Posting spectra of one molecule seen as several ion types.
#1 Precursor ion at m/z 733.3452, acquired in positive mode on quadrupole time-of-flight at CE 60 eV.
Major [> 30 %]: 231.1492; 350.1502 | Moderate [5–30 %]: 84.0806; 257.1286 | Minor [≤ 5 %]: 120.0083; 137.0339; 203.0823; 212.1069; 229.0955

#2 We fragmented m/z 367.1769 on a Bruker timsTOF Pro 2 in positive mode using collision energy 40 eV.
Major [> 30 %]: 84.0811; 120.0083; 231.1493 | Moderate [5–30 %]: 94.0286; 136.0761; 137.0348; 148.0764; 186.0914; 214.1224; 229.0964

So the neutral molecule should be 366.1690 from 733.3452 as [2M+H]+; 366.1696 from 367.1769 as [M+H]+.
1. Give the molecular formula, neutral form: C20H22N4O3
2. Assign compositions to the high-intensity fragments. from the [M+H]+ precursor, 231.1493 C14H19N2O+, 214.1224 C14H16NO+, 137.0348 C6H5N2O2+, 120.0083 C6H2NO2+, 84.0811 C5H10N+
3. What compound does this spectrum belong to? 5-[4-(5-methoxy-1H-indol-3-yl)piperidine-1-carbonyl]-1H-pyrrole-3-carboxamide
4. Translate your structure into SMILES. COc1ccc2[nH]cc(C3CCN(C(=O)c4cc(C(N)=O)c[nH]4)CC3)c2c1
